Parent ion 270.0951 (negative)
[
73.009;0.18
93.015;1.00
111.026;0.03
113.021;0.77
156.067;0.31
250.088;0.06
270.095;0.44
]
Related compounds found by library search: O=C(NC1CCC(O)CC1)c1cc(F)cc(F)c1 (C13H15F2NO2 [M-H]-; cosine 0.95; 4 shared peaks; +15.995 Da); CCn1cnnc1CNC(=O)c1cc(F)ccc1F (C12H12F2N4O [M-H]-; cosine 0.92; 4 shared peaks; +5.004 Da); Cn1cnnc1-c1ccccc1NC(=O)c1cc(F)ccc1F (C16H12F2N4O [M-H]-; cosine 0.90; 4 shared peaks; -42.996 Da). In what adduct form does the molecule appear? [M-H]-. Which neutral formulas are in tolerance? C13H15F2NO3 (+1.4 ppm), C16H17NOS (-2.6 ppm), C8H18FN3O4S (+8.0 ppm), C19H13NO (+9.8 ppm); 23 CHNOPSFCl formulas within 10 ppm. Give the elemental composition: C13H15F2NO3. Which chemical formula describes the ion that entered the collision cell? C13H14F2NO3-. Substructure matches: amide; alcohol; benzene ring; aryl fluoride. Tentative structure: O=C(NCC1(O)CCOCC1)c1cc(F)ccc1F. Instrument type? Bruker timsTOF Pro 2. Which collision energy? stepped 20/40/60 eV. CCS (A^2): 158.9.
